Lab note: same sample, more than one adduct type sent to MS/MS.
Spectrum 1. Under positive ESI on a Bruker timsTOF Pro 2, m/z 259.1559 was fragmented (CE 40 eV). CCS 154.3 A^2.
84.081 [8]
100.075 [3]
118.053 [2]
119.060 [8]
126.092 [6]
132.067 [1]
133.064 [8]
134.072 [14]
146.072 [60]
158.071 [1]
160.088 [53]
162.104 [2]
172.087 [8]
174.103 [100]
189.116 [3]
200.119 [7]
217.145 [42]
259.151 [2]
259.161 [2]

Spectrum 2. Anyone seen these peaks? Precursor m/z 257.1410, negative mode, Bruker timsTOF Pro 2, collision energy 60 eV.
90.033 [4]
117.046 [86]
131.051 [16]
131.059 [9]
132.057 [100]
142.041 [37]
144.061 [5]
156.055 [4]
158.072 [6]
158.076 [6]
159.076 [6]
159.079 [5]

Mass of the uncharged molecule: 258.1486 from 259.1559 as [M+H]+, 258.1483 from 257.1410 as [M-H]-.
What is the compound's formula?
C14H18N4O
Label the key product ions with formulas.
from the [M+H]+ precursor, 217.145 C12H17N4+; 174.103 C10H12N3+; 160.088 C9H10N3+; 146.072 C8H8N3+; 134.072 C7H8N3+
Resolved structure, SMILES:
CC(=O)N1CCCN(c2nc3ccccc3[nH]2)CC1
